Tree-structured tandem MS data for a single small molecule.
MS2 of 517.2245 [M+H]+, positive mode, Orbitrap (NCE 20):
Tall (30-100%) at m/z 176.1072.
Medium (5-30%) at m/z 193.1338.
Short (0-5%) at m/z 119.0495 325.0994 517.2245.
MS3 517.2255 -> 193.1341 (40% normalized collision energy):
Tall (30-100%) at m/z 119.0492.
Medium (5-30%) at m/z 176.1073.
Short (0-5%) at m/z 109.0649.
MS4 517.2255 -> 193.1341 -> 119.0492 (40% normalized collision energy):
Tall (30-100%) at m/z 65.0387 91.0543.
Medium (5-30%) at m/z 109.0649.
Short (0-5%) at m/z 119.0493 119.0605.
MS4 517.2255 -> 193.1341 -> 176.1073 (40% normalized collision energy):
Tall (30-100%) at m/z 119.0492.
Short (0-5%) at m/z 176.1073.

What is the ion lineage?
C31H34ClN2O3+ -(C20H17ClO2)-> C11H17N2O+ -(C3H10N2)-> C8H7O+
C31H34ClN2O3+ -(C20H17ClO2)-> C11H17N2O+ -(H3N)-> C11H14NO+
Q: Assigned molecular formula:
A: C31H33ClN2O3
Q: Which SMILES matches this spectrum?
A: Cc1ccc(C(=O)N(CCCN)C(c2oc3cc(Cl)ccc3c(=O)c2Cc2ccccc2)C(C)C)cc1
